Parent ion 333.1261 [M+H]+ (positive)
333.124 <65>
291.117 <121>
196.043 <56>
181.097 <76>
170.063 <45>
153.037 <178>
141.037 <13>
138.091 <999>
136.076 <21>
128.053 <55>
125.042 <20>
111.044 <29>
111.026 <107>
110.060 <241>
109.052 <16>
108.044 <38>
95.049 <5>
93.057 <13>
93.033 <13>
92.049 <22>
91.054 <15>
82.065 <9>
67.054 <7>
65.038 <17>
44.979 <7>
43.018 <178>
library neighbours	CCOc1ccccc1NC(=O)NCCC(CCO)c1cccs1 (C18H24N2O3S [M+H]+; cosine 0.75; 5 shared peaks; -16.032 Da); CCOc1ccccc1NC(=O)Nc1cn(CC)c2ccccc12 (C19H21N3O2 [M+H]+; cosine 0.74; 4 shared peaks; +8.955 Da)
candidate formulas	C20H16F4 (0.0 ppm), C17H20N2O3S (-1.9 ppm), C8H22FN6O3PS (-2.3 ppm), C19H21ClO3 (+2.7 ppm); 39 CHNOPSFCl formulas within 5 ppm
formula	C17H20N2O3S
smiles	CCOc1ccc(NC(=O)NCCc2ccc(C(C)=O)s2)cc1
instrument	Orbitrap ID-X
collision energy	stepped or merged NCE 15/20/60
